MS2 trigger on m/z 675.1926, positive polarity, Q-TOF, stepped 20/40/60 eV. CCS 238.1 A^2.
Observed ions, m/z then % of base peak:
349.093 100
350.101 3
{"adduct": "[2M+Na]+", "neutral_mass": "326.1033", "formula": "C15H19ClN2O4"}
